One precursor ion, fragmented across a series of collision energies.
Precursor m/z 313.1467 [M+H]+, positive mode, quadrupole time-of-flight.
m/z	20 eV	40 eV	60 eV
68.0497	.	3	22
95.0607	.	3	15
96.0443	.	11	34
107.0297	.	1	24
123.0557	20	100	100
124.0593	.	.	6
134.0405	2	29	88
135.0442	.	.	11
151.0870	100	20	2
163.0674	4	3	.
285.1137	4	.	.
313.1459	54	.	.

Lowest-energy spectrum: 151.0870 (C8H11N2O+) on top. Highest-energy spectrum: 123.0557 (C6H7N2O+) on top.
Q: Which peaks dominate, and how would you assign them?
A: 151.0870 C8H11N2O+; 134.0405 C8H5FN+; 123.0557 C6H7N2O+; 107.0297 C7H4F+; 95.0607 C5H7N2+; 68.0497 C4H6N+
Q: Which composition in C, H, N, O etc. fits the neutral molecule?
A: C17H17FN4O
Q: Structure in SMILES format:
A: CCOc1ncnc2c1CN(Cc1ccc(C#N)cc1F)CC2
